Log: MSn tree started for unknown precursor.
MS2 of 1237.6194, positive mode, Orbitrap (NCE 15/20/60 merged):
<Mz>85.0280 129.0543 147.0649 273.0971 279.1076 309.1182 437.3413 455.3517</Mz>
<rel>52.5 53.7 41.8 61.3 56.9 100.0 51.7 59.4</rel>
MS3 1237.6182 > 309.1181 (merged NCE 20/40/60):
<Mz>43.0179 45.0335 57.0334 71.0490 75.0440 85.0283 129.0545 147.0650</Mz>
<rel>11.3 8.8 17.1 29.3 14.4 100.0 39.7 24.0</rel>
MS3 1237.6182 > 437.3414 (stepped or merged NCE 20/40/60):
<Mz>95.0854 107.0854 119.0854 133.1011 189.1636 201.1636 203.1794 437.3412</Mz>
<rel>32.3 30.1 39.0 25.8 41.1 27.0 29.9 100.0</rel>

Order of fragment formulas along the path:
C59H97O27+ -(C47H76O18)-> C12H21O9+
adduct: [M+H]+
formula: C59H96O27
smiles: C12(C)CCC(OC3OCC(O)C(O)C3OC3OC(C)C(O)C(OC4OC(CO)C(O)C(O)C4O)C3O)C(C)(CO)C1CCC1(C)C2CC=C2C3CC(C)(C)CCC3(C(=O)OC3OC(COC4OC(CO)C(O)C(O)C4O)C(O)C(O)C3O)CCC21C
name: Macranthoidin A
